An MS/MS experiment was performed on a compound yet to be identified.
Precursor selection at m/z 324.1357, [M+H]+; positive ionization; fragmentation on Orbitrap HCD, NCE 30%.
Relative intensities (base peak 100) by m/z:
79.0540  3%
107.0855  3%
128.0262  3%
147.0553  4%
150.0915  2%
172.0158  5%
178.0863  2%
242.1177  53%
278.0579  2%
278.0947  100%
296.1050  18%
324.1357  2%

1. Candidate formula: C17H22ClNO3
2. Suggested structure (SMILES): CCOC(=O)c1ccc(Cl)c(NC(=O)CCC2CCCC2)c1
3. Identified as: ethyl 4-chloro-3-[(3-cyclopentylpropanoyl)amino]benzoate
